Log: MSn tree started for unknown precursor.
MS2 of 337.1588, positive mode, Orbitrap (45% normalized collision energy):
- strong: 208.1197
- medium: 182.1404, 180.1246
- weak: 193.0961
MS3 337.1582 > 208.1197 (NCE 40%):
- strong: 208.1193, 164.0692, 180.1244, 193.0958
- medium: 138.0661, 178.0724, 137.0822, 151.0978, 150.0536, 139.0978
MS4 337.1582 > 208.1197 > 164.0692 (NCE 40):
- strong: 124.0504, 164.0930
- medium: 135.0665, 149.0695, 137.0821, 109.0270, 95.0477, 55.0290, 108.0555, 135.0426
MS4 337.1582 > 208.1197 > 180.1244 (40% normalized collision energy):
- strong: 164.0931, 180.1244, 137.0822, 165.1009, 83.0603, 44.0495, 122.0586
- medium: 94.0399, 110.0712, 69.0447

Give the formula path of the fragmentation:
C15H19F2N6O+ -(C6H5F2N)-> C9H14N5O+ -(C2H6N)-> C7H8N4O+
C15H19F2N6O+ -(C6H5F2N)-> C9H14N5O+ -(CO)-> C8H14N5+
1. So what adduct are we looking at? [M+H]+
2. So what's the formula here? C15H18F2N6O
3. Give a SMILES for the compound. CN(C)c1ncc(NC(=O)Nc2cc(F)cc(F)c2)c(N(C)C)n1
